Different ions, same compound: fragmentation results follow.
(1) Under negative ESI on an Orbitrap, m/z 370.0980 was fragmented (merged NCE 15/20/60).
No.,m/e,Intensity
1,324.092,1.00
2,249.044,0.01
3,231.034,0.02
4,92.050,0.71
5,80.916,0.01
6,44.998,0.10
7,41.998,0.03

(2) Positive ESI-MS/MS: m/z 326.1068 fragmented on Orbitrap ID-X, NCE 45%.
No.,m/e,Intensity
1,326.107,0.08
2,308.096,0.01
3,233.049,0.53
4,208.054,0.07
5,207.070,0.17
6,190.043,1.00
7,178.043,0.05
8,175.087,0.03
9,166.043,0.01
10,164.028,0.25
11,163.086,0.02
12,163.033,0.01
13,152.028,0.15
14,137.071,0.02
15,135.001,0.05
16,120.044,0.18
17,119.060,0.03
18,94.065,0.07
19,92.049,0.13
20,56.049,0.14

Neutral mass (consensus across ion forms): 325.0998 from 370.0980 as [M+HCOO]-; 325.0995 from 326.1068 as [M+H]+
1. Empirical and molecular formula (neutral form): C16H15N5OS
2. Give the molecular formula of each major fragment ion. from the [M+H]+ precursor, 233.049 C10H9N4OS+; 207.070 C9H11N4S+; 190.043 C9H8N3S+; 164.028 C7H6N3S+; 120.044 C7H6NO+
3. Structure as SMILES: C(C(=O)NC1CN(c2ncnc3ccsc23)C1)c1cccnc1
